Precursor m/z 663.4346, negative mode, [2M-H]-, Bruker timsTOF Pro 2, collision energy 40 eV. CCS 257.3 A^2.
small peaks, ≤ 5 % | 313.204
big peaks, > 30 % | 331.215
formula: C18H28N4O2
precursor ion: C36H55N8O4-
fragments: 331.215 C18H27N4O2-
smiles: CC1(C)CCC(=CC(=O)NCC2CC(c3nnc[nH]3)CC2O)CC1
